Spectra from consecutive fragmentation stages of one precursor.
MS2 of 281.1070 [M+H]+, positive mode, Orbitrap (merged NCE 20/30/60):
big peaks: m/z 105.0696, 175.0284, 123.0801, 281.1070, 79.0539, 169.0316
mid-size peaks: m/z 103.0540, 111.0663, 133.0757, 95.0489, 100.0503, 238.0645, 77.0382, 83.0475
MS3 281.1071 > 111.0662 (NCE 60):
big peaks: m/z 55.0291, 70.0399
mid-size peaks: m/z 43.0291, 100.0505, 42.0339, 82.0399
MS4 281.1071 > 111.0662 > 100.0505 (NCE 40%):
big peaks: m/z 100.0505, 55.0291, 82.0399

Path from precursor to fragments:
C12H17N4O2S+ -(C8H10O2S)-> C4H7N4+
{"formula": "C12H16N4O2S", "smiles": "Cc1ccc(S(=O)(=O)N(C)Cc2ncn[nH]2)c(C)c1"}
